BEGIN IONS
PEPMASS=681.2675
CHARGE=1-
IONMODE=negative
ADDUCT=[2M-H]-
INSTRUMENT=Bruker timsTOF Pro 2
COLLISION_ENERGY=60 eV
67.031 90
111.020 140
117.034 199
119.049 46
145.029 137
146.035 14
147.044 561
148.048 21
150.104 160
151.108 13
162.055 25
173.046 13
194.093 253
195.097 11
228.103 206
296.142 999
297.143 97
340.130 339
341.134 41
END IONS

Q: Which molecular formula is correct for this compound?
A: C18H19N3O4
Q: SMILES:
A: O=C(O)c1cnn(C2CCN(C(=O)C3COc4ccccc43)CC2)c1
